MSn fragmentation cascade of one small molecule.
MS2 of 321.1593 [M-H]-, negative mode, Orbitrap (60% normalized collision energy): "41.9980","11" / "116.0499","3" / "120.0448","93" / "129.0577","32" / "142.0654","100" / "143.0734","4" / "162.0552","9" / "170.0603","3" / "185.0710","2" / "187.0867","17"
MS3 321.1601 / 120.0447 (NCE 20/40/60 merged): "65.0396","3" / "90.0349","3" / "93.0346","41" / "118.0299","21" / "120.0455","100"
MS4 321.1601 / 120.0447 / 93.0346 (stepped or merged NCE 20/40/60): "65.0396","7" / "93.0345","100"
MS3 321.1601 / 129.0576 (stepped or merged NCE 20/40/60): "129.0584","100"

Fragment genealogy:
C20H21N2O2-, minus C13H15NO gives C7H6NO-, minus CHN gives C6H5O-
C20H21N2O2-, minus C11H14NO2 gives C9H7N-
Formula	C20H22N2O2
Smiles	CCOc1ccc(CNC(=O)CCc2cccc3[nH]ccc23)cc1
Name	N-[(4-ETHOXYPHENYL)METHYL]-3-(1H-INDOL-4-YL)PROPANAMIDE
